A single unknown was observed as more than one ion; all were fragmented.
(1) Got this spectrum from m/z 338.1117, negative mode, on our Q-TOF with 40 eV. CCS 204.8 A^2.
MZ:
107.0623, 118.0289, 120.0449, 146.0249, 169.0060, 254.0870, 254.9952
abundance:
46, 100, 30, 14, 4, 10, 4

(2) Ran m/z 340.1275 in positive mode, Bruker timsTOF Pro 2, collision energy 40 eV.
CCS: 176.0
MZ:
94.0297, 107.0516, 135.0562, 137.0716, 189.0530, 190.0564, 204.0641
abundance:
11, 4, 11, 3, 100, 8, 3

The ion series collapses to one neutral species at 339.1190 from 338.1117 as [M-H]-; 339.1202 from 340.1275 as [M+H]+.
Question: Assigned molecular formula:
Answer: C16H16F3N3O2
Question: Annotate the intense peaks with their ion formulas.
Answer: from the [M-H]- precursor, 146.0249 C8H4NO2-; 120.0449 C7H6NO-; 118.0289 C7H4NO-
Question: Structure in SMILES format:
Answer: c1(OCC(F)(F)F)ccc(CNC(=O)c2cnc(C)nc2C)cc1
